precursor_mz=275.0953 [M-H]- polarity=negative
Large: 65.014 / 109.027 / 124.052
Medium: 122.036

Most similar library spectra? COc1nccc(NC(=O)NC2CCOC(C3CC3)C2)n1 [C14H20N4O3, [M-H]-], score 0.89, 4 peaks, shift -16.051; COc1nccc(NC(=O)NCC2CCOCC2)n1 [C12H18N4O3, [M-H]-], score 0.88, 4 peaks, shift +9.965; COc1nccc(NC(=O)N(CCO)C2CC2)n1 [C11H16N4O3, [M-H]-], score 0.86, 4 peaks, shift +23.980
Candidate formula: C13H13FN4O2
Assign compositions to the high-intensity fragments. 122.036 C5H4N3O-; 65.014 C3HN2-
Give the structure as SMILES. N(C(=O)NCc1cccc(F)c1)c1ccnc(OC)n1
Instrument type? Bruker timsTOF Pro 2
CE: 60 eV
CCS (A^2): 176.2
